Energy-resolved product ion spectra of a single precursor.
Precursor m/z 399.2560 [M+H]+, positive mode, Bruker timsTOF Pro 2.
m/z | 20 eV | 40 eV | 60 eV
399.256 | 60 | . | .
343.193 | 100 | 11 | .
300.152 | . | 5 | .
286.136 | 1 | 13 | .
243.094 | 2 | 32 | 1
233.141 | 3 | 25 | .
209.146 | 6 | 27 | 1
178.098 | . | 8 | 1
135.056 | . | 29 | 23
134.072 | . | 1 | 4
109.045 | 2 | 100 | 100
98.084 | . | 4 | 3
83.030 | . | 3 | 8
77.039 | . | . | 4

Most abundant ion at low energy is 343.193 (C19H24FN4O+); at high energy it is 109.045 (C7H6F+).
{"fragments": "343.193 C19H24FN4O+, 286.136 C16H17FN3O+, 233.141 C12H17N4O+, 209.146 C12H18FN2+, 135.056 C7H7N2O+, 109.045 C7H6F+", "formula": "C23H31FN4O", "smiles": "CC1CN(Cc2ccc(F)cc2)CCN1C(=O)c1cc(C2CC2)n(C(C)(C)C)n1"}
